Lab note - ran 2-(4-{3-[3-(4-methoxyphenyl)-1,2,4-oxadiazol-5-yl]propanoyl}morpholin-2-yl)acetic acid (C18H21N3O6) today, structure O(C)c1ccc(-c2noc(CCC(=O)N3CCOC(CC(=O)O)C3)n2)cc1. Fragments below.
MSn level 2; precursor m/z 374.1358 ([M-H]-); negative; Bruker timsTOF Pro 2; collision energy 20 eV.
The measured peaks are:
Large: [247.0728,374.1372 [C18H20N3O6-]]
Medium: [144.0674 [C6H10NO3-],228.0897,243.1143,290.1154 [C14H16N3O4-],330.1459 [C17H20N3O4-]]
Small: [110.0613 [C6H8NO-]]
Collision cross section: 190.2
